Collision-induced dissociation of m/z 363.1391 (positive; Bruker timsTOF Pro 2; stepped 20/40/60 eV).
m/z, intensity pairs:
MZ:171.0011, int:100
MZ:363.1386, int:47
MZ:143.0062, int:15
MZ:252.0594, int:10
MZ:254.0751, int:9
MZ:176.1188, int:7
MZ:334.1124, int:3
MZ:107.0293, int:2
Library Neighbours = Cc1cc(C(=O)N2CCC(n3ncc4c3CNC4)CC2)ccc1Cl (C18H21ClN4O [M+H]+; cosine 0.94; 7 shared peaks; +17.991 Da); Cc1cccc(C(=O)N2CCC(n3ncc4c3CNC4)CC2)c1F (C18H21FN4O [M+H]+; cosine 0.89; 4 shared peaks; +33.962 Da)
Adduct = [M+H]+
Formula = C18H20ClFN4O
Groups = amide; secondary amine; benzene ring; piperidine; pyrazole; aryl fluoride; aryl chloride
Name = 1-(3-chloro-2-fluoro-4-methylbenzoyl)-4-{1H,4H,5H,6H-pyrrolo[3,4-c]pyrazol-1-yl}piperidine
Smiles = Cc1ccc(C(=O)N2CCC(n3ncc4c3CNC4)CC2)c(F)c1Cl
